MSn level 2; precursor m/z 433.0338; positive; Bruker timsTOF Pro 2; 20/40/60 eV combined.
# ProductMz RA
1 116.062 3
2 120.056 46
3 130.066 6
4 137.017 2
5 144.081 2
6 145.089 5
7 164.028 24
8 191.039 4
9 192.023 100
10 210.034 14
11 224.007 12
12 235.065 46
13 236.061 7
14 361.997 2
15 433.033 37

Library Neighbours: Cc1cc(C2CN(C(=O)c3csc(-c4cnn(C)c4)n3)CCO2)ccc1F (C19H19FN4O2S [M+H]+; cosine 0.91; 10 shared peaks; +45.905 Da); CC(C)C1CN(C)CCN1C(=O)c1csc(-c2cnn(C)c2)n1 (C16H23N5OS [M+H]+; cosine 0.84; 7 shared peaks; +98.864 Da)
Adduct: [M+H]+
Formula: C18H17BrN4O2S
Precursor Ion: C18H18BrN4O2S+
Smiles: Cn1cc(-c2nc(C(=O)N3CCOC(c4ccc(Br)cc4)C3)cs2)cn1
